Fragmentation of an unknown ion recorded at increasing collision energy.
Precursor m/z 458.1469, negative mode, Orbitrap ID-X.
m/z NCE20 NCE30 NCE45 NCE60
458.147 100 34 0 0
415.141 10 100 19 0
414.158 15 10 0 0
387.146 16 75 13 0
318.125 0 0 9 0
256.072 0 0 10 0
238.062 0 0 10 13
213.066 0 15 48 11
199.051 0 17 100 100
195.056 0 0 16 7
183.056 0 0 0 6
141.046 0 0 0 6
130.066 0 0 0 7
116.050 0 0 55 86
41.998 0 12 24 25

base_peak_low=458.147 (C24H20N5O5-); base_peak_high=199.051 (C11H7N2O2-)
Precursor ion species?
[M-H]-
For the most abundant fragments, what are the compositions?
415.141 C23H19N4O4-, 414.158 C23H20N5O3-, 387.146 C22H19N4O3-, 238.062 C13H8N3O2-, 213.066 C12H9N2O2-, 199.051 C11H7N2O2-, 195.056 C12H7N2O-, 116.050 C8H6N-
What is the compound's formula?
C24H21N5O5
Predicted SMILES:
c1cc(CNC(=O)CN2C(=O)Cn3c(cc4ccccc43)C2=O)cc(C2(C)NC(=O)NC2=O)c1
